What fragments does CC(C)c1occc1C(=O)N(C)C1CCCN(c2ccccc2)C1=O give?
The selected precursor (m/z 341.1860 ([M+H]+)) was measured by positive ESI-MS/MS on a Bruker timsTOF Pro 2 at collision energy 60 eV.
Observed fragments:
1) 65.0395/0.03
2) 66.0470/0.04
3) 77.0392/0.17
4) 79.0549/0.66
5) 81.0344/0.11
6) 81.0707/0.48
7) 91.0551/0.20
8) 94.0419/0.37
9) 104.0499/0.02
10) 107.0496/0.03
11) 109.0289/0.18
12) 109.0654/0.21
13) 119.0498/0.09
14) 122.0366/0.27
15) 137.0602/1.00
16) 146.0965/0.07
